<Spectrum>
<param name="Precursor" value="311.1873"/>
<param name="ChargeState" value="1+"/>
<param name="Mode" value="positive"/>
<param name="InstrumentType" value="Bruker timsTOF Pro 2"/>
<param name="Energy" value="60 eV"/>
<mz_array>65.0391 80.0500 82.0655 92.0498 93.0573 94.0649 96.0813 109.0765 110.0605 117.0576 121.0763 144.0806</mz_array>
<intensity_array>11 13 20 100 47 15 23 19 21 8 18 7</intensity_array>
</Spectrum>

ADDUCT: [M+H]+
PRECURSOR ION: C18H23N4O+
FORMULA: C18H22N4O
GROUPS: amide; tertiary amine; pyridine; piperidine
SMILES: Cc1cccc(NC(=O)C2CCN(Cc3ccccn3)CC2)n1
